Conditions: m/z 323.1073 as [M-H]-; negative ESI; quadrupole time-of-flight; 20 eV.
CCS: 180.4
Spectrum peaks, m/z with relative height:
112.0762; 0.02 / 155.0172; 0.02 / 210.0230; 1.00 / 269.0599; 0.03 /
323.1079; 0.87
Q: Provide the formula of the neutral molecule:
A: C15H20N2O4S
Q: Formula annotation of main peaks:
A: 269.0599 C11H13N2O4S-, 210.0230 C9H8NO3S-
Q: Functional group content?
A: sulfone; urea; benzene ring; morpholine
Q: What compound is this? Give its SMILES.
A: CS(=O)(=O)c1ccc(CNC(=O)N2CC3CCC(C2)O3)cc1
